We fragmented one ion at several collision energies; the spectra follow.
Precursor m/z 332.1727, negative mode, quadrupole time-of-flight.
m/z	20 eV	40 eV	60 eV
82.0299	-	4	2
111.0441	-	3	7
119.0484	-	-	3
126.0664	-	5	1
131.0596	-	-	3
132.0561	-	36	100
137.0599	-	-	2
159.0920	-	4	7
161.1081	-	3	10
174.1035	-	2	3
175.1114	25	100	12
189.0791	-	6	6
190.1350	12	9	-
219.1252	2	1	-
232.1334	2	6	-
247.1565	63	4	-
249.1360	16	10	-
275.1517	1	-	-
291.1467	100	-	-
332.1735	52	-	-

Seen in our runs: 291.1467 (C14H19N4O3-) tops the low-energy scan, 132.0561 (C7H6N3-) tops the high-energy scan.
Adduct: [M-H]-
Fragments: 291.1467 C14H19N4O3-; 249.1360 C12H17N4O2-; 190.1350 C11H16N3-; 161.1081 C10H13N2-; 132.0561 C7H6N3-
Formula: C16H23N5O3
Smiles: Cc1nocc1C(=O)NC1CCCCC1Cc1nn(C)c(=O)n1C
